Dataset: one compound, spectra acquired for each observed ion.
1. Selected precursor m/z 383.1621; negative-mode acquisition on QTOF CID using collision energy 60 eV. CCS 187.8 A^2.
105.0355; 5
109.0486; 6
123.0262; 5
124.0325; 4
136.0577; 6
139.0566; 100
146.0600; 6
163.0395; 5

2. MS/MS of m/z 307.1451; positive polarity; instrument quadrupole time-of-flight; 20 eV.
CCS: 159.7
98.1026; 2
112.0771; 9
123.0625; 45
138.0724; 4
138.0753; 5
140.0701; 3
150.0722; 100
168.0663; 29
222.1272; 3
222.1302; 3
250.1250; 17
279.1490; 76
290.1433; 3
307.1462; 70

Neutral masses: 338.1639 from 383.1621 as [M+HCOO]-; 338.1640 from 307.1451 as [M+H-CH3OH]+.
Question: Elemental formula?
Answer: C17H23FN2O4
Question: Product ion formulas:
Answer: from the [M+H-CH3OH]+ precursor, 279.1490 C15H20FN2O2+, 250.1250 C14H17FNO2+, 168.0663 C8H10NO3+, 150.0722 C9H9FN+, 123.0625 C8H8F+
Question: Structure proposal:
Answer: COCc1cc(CNC(=O)CN2CCCCC(O)C2=O)ccc1F
Question: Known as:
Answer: N-{[4-fluoro-3-(methoxymethyl)phenyl]methyl}-2-(3-hydroxy-2-oxoazepan-1-yl)acetamide
